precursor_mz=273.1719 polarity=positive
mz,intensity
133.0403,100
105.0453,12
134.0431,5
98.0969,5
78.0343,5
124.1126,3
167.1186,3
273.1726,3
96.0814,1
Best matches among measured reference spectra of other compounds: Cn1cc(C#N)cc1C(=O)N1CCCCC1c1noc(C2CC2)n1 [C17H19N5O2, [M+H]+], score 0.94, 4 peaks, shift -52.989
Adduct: [M+H]+
Calc. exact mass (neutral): 272.1637
Identify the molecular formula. C15H20N4O
Main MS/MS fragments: 133.0403 C7H5N2O+, 105.0453 C6H5N2+, 98.0969 C6H12N+
Which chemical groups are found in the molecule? amide, tertiary amine, nitrile, pyrrolidine
Output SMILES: CN1C2CCC1CN(C(=O)c1cc(C#N)cn1C)CC2
Which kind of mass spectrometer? Bruker timsTOF Pro 2
CE: 40 eV
CCS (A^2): 168.7
